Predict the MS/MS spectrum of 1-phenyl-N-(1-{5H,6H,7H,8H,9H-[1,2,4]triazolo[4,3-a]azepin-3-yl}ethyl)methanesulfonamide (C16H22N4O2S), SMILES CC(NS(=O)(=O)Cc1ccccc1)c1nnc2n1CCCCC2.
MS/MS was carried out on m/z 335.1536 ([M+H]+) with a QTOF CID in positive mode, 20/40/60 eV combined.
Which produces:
65.039(28) 91.055(999) 96.056(55) 108.056(31) 109.064(49) 122.072(88) 137.083(87) 138.103(136) 164.119(375) 165.117(91) 179.130(38) 227.097(62) 228.150(286) 271.193(91) 335.155(995)
CCS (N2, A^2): 173.2
